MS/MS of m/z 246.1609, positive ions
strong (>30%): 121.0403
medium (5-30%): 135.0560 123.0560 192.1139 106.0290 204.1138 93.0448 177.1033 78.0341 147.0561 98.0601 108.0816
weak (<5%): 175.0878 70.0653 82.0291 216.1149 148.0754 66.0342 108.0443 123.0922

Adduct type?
[M+H]+
Deduce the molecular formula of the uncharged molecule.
C14H19N3O
Formula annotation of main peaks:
135.0560 C7H7N2O+; 123.0560 C6H7N2O+; 121.0403 C6H5N2O+
Which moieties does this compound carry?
amide, pyridine, pyrrolidine
Proposed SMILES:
O=C(c1ccc(NCC2CC2)nc1)N1CCCC1
Which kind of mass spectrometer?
Bruker timsTOF Pro 2
Which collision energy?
40 eV
Collision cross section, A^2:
163.3
